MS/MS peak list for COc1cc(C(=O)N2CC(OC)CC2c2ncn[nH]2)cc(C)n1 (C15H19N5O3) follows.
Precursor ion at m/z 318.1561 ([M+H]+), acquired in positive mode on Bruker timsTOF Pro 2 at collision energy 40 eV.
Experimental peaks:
81.0337:0.04 (C5H5O+)
120.0566:0.09 (C6H6N3+)
122.0604:0.64 (C7H8NO+)
123.0679:0.26 (C5H7N4+)
124.0753:0.07 (C7H10NO+)
135.0669:0.10 (C6H7N4+)
150.0554:1.00 (C8H8NO2+)
152.0719:0.08 (C8H10NO2+)
163.0889:0.08 (C9H11N2O+)
167.0905:0.04
189.1032:0.08 (C11H13N2O+)
191.0834:0.06 (C10H11N2O2+)
203.1189:0.05 (C12H15N2O+)
217.0979:0.04 (C12H13N2O2+)
223.1087:0.10 (C11H15N2O3+)
318.1566:0.07 (C15H20N5O3+)
